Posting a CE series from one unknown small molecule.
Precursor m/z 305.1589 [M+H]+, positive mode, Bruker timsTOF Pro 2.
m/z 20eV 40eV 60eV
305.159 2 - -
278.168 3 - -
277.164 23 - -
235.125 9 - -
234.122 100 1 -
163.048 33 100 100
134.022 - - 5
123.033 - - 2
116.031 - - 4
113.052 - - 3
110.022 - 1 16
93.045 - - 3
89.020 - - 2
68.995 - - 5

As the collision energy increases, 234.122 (C10H15F3N3+) gives way to 163.048 (C6H6F3N2+) as the dominant ion.
Q: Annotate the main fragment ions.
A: 277.164 C12H20F3N4+, 234.122 C10H15F3N3+, 163.048 C6H6F3N2+
Q: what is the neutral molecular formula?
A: C13H19F3N4O
Q: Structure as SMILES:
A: CCC1C(=O)NCCCN1Cc1cc(C(F)(F)F)nn1C
